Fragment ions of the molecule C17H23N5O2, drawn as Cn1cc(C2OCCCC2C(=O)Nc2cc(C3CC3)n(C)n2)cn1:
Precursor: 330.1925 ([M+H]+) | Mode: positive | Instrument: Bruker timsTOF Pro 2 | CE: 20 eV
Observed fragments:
138.103:100 [C7H12N3+]  164.083:99 [C8H10N3O+]  165.075:20  167.119:45 [C9H15N2O+]
193.098:74 [C10H13N2O2+]  248.140:17 [C13H18N3O2+]  312.182:28 [C17H22N5O+]  330.193:63 [C17H24N5O2+]
CCS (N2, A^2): 182.3
